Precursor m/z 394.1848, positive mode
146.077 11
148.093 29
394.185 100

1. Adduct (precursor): [M+H]+
2. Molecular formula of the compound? C19H22F3N5O
3. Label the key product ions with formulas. 148.093 C7H12F2N+; 146.077 C7H10F2N+
4. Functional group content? amide; tertiary amine; benzene ring; piperidine; aryl fluoride
5. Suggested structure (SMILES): O=C(NC1CCN(CC(F)F)CC1)c1nnn(-c2ccc(F)cc2)c1C1CC1
6. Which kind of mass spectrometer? Orbitrap ID-X
7. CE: 15% (normalized)
